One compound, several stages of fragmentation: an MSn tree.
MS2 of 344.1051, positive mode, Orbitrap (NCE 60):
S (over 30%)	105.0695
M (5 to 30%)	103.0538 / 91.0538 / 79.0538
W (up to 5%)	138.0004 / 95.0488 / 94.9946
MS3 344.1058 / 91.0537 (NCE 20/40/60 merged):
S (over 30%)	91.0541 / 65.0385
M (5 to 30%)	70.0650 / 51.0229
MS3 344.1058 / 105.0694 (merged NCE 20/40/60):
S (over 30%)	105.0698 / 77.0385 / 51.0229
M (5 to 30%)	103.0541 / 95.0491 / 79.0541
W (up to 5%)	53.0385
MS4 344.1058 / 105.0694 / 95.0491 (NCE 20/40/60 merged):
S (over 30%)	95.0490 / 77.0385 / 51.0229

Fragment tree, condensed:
C17H18N3O3S+, minus C10H11N3O3S gives C7H7+
C17H18N3O3S+, minus C9H9N3O3S gives C8H9+
Q: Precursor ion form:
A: [M+H]+
Q: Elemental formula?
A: C17H17N3O3S
Q: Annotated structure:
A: CCOC(=O)c1sc(C)c2c(=O)n(CCc3ccccc3)nnc12
